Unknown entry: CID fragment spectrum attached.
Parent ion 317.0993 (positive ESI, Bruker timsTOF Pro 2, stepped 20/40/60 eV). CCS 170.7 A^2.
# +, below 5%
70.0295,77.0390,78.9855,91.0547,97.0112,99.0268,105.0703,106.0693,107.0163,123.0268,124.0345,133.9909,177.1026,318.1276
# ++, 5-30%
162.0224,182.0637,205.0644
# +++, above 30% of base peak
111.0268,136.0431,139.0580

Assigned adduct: [M+H]+. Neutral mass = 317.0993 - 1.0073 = 316.0920 Da.
Only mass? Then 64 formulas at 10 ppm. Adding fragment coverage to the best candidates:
C13H18ClFN4S -1.4 ppm, 99%
C13H20N2O3S2 +1.5 ppm, 99%
C14H13FN6S +4.4 ppm, 98%
Result: C13H20N2O3S2 (+1.5 ppm, RDBE 5). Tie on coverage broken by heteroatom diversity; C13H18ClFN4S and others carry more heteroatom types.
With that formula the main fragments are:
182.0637 C9H12NOS+, loss of C4H9NO2S
162.0224 C5H8NO3S+, loss of C8H13NS
139.0580 C8H11S+, loss of C5H10N2O3S
136.0431 C4H10NO2S+, loss of C9H11NOS
111.0268 C6H7S+, loss of C7H14N2O3S
The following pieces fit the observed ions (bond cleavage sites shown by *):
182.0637 *C(=O)NC(C)Cc1ccc(C)s1
162.0224 *C(=O)N1CCS(=O)(=O)CC1
139.0580 *C(C)Cc1ccc(C)s1
136.0431 *N1CCS(=O)(=O)CC1
Hence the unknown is C1CN(C(=O)NC(C)Cc2ccc(C)s2)CCS1(=O)=O, corresponding to C13H20N2O3S2.
Stereo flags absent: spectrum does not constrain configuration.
